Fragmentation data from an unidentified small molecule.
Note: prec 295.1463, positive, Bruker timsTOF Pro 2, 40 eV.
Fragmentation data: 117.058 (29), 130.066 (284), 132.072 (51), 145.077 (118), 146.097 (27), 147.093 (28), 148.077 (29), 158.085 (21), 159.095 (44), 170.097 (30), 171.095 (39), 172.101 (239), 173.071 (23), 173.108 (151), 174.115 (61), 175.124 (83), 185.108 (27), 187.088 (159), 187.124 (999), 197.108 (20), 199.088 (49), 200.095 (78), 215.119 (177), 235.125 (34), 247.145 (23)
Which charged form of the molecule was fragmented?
[M+H]+
Which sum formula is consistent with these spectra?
C15H19FN2O3
Structure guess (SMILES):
COCC(=O)N1CCc2c(NC(=O)C(C)(C)F)cccc21
